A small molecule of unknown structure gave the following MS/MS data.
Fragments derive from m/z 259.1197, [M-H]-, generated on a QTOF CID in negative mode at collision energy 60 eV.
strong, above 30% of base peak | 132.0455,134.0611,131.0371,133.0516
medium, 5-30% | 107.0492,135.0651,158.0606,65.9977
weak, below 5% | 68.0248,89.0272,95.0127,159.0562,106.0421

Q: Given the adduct [M-H]-, what is the neutral mass? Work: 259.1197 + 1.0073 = 260.1270 Da.
Formula: C13H16N4O2, -1.3 ppm, RDBE 8 (one of 13 candidates at 10 ppm).
Annotated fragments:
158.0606 C10H8NO-, loss of C3H7N3O
134.0611 C8H8NO-, loss of C5H7N3O
132.0455 C8H6NO-, loss of C5H9N3O
107.0492 C7H7O-, loss of C6H8N4O
68.0248 C2H2N3-, loss of C11H13NO2
Everything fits c1cc(CNC(=O)c2c[nH]nn2)cc(C)c1OCC, a C13H16N4O2 molecule.
